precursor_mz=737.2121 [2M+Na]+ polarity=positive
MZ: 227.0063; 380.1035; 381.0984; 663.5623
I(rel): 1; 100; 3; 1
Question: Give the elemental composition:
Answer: C16H18F3N3OS
Question: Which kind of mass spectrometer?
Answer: Bruker timsTOF Pro 2
Question: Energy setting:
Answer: 40 eV
Question: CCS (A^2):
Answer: 260.2
